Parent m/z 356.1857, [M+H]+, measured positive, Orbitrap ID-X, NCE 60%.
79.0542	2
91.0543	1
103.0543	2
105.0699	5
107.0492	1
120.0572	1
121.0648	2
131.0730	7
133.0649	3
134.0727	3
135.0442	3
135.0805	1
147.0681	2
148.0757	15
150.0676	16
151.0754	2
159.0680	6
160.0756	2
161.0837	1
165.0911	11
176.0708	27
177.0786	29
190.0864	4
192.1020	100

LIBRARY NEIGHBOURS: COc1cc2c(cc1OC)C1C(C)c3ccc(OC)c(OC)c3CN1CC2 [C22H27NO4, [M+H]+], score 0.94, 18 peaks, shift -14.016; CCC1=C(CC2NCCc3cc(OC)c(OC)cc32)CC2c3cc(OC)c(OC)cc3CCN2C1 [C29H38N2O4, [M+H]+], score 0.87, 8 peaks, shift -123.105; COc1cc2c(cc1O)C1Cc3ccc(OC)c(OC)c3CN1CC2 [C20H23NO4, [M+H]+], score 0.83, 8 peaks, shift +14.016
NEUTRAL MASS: 355.1784
CANDIDATE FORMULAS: C21H25NO4 (+0.2 ppm), C15H31Cl2N3O2 (-2.6 ppm), C15H26N5O3P (+3.1 ppm), C14H22FN7O3 (+4.5 ppm); 21 CHNOPSFCl formulas within 5 ppm
FORMULA: C21H25NO4
FRAGMENTS: 192.1020 C11H14NO2+, 177.0786 C10H11NO2+, 176.0708 C10H10NO2+, 165.0911 C10H13O2+, 159.0680 C10H9NO+, 150.0676 C9H10O2+, 148.0757 C9H10NO+, 131.0730 C9H9N+
CLASS: Protoberberine alkaloids and derivatives
SMILES: COc1cc2c(cc1OC)C1Cc3ccc(OC)c(OC)c3CN1CC2
NAME: Rotundine
